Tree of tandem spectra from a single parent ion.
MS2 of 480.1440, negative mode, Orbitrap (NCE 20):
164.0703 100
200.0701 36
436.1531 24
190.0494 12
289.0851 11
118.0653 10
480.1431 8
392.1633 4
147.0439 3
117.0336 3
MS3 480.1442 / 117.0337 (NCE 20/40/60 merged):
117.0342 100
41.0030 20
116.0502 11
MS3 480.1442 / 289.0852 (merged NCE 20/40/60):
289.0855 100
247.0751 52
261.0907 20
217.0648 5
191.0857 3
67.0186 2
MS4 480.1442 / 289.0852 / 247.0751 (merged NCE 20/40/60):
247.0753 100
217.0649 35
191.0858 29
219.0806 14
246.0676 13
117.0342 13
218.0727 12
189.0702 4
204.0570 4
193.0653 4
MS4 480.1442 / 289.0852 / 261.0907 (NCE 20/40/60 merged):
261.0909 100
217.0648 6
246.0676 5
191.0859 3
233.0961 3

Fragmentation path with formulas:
C29H22NO6-, minus C10H9NO3 gives C19H13O3-, minus C2H2O gives C17H11O2-
C29H22NO6-, minus C10H9NO3 gives C19H13O3-, minus CO gives C18H13O2-
Question: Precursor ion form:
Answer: [M-H]-
Question: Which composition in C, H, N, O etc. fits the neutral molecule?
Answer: C29H23NO6
Question: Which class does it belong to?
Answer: Carboxylic acids and derivatives
Question: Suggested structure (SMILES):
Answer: C(=O)(O)C(Cc1ccccc1)NC(=O)Cc1c(C)c2cc3c(-c4ccccc4)coc3cc2oc1=O
Question: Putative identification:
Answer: EiM07-29223
